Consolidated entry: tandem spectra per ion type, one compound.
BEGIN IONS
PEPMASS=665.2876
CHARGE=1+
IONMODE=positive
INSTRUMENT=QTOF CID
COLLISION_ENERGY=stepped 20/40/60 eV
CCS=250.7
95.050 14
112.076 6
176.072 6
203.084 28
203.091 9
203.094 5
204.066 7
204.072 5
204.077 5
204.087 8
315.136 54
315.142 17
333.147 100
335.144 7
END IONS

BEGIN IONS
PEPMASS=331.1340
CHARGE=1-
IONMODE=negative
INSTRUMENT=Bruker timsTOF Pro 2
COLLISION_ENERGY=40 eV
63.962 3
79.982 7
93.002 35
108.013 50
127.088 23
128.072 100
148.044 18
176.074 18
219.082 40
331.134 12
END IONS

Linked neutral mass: 332.1402 from 665.2876 as [2M+H]+, 332.1413 from 331.1340 as [M-H]-
Formula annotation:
C14H24N2O5S
Fragment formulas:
from the [M-H]- precursor, 219.082 C8H15N2O3S-; 128.072 C6H10NO2-; 127.088 C6H11N2O-; 108.013 C2H6NO2S-; 93.002 C2H5O2S-
Name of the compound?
rac-(1R,2S)-2-[1-(ethanesulfonyl)piperidine-4-amido]cyclopentane-1-carboxylic acid
Structure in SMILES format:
CCS(=O)(=O)N1CCC(C(=O)NC2CCCC2C(=O)O)CC1
